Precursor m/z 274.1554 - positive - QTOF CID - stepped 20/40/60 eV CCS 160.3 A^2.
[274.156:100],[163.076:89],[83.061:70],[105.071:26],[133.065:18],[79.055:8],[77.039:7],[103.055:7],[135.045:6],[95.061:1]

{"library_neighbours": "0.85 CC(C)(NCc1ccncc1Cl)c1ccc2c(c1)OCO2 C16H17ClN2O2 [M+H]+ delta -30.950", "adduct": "[M+H]+", "candidate_formulas": "C7H21ClFN7O (+0.4 ppm), C8H19N9S (-1.1 ppm), C15H19N3O2 (+1.5 ppm), C12H23ClF3N (+3.7 ppm), C13H24NO3P (-4.6 ppm); 12 CHNOPSFCl formulas within 10 ppm", "formula": "C15H19N3O2", "fragments": "163.076 C10H11O2+, 133.065 C9H9O+, 105.071 C8H9+, 103.055 C8H7+, 83.061 C4H7N2+, 79.055 C6H7+, 77.039 C6H5+", "smiles": "Cn1nccc1CNC(C)(C)c1ccc2c(c1)OCO2", "name": "[2-(1,3-dioxaindan-5-yl)propan-2-yl][(1-methyl-1H-pyrazol-5-yl)methyl]amine"}
